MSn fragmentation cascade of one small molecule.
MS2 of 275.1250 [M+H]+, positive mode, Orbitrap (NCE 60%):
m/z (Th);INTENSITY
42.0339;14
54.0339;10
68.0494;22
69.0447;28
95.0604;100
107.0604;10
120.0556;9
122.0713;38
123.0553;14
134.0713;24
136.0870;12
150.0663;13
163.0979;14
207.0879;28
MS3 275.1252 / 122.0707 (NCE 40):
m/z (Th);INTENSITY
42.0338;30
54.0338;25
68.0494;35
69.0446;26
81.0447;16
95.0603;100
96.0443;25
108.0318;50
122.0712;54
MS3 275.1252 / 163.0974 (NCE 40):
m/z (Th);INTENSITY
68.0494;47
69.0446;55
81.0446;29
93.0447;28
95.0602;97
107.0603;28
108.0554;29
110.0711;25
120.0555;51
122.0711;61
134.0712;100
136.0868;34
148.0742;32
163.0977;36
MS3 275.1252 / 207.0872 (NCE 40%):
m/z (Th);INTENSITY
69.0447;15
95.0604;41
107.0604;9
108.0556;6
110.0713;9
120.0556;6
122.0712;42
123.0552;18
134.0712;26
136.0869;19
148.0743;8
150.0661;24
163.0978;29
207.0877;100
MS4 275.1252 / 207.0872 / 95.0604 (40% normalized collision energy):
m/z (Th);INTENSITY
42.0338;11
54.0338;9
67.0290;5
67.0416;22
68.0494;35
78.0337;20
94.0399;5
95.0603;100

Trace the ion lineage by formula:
C12H15N6O2+, minus C4H4N2O2 gives C8H11N4+
C12H15N6O2+, minus C3H4N2 gives C9H11N4O2+, minus C4H4N2O2 gives C5H7N2+
formula	C12H14N6O2
smiles	Cn1c(=O)c2c(ncn2CCn2cccn2)n(C)c1=O
